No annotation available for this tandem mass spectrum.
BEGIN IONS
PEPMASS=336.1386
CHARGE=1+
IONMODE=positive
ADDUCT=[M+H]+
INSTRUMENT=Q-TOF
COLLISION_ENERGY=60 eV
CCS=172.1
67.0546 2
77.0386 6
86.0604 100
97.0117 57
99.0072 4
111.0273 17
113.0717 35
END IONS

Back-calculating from [M+H]+, 336.1386 - 1.0073 yields a neutral mass of 335.1313 Da.
Formula: C16H21N3O3S, +2.9 ppm, RDBE 8 (one of 58 candidates at 10 ppm).
Peak-by-peak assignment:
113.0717 C5H9N2O+, loss of C11H13NO2S
111.0273 C6H7S+, loss of C10H15N3O3
97.0117 C5H5S+, loss of C11H17N3O3
86.0604 C4H8NO+, loss of C12H14N2O2S
Which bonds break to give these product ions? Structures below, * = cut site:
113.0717 *c1nnc(C(C)C)o1
111.0273 *CCc1ccsc1
97.0117 *Cc1ccsc1
86.0604 *C1COCCN1*
Formula C16H21N3O3S - structure CC(C)c1nnc(C2COCCN2C(=O)CCc2ccsc2)o1.
